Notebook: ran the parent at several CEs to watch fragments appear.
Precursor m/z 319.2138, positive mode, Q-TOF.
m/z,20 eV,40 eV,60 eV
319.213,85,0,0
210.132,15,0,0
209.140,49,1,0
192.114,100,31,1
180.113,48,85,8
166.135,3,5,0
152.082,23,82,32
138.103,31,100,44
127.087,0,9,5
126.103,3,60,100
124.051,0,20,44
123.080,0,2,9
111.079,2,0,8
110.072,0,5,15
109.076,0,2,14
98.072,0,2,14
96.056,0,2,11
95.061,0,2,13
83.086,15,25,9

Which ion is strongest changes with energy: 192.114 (C10H14N3O+) at the low end, 126.103 (C6H12N3+) at the high end.
Precursor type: [M+H]+. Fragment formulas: 209.140 C10H17N4O+, 192.114 C10H14N3O+, 180.113 C9H14N3O+, 152.082 C7H10N3O+, 138.103 C7H12N3+, 126.103 C6H12N3+, 124.051 C5H6N3O+, 110.072 C5H8N3+. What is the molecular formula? C17H26N4O2. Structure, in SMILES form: CCc1cc(NC(=O)C2CN(C(=O)C3CCCCC3)C2)n(C)n1.
